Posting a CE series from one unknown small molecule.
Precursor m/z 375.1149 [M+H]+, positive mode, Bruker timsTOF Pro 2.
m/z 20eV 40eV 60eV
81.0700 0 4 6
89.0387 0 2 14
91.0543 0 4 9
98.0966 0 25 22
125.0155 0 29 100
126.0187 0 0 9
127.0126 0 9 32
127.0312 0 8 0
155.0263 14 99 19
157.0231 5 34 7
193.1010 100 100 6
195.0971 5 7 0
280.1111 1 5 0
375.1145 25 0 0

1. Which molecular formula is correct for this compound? C16H23ClN2O4S
2. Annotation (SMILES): COc1ccc(Cl)cc1CC(=O)N1CCCCC1CNS(C)(=O)=O
